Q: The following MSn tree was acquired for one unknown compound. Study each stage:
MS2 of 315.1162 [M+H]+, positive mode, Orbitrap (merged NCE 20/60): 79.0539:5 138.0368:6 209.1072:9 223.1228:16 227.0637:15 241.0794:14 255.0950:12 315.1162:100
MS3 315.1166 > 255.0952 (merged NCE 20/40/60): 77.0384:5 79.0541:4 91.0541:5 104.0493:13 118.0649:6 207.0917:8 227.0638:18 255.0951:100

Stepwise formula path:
C17H19N2O2S+ -(C2H4O2)-> C15H15N2S+
Q: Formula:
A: C17H18N2O2S
Q: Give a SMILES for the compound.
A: COC(=O)CSc1nc(-c2ccccc2)nc2c1CCCC2
